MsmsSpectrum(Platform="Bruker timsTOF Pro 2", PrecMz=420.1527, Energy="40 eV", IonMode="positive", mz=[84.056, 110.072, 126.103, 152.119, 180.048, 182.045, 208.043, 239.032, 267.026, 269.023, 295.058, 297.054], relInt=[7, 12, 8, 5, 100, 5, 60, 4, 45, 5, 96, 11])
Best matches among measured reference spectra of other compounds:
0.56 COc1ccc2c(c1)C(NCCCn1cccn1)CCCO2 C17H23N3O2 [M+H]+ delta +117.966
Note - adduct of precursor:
[M+H]+
If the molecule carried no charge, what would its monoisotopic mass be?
419.1450
Which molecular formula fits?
C19H25N5O2S2
Precursor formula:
C19H26N5O2S2+
Major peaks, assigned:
295.058 C13H15N2O2S2+; 126.103 C6H12N3+; 110.072 C5H8N3+
SMILES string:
CCn1c(SC(C)C(=O)Nc2ccnn2C(C)C)nc2sc(C)c(C)c2c1=O
